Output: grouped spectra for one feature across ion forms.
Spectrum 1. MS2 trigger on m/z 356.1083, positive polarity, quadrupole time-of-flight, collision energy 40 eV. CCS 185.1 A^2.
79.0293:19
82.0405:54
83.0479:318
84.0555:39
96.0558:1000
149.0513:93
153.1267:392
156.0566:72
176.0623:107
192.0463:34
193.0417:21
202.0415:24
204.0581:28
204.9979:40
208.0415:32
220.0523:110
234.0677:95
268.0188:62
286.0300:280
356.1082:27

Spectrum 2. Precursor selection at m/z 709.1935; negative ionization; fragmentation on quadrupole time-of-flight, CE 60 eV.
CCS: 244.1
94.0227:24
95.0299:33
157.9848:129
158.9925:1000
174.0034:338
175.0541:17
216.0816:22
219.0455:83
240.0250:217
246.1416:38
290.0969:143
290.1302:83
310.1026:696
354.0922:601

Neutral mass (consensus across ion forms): 355.1010 from 356.1083 as [M+H]+, 355.1004 from 709.1935 as [2M-H]-
formula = C15H18FN3O4S
fragments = from the [2M-H]- precursor, 290.0969 C14H16N3O2S-; 240.0250 C9H7FN3O2S-; 174.0034 C6H5FNO2S-; 158.9925 C6H4FO2S-; 95.0299 C6H4F-
smiles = CC(C)CCn1ccc(NS(=O)(=O)c2ccc(C(=O)O)c(F)c2)n1
